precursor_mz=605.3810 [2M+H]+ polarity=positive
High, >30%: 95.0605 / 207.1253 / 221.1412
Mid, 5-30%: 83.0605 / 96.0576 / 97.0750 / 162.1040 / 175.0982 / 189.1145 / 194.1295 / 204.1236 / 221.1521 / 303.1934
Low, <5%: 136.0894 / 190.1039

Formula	C15H22N6O
Fragments	221.1412 C11H17N4O+, 207.1253 C10H15N4O+, 95.0605 C5H7N2+
Groups	methoxy; tertiary amine; pyrrolidine; imidazole
Smiles	n1[nH]c(C2CC(OC)CN2Cc2cncn2C)nc1C1CC1
Instrument	Bruker timsTOF Pro 2
Collision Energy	60 eV
Ccs	254.6
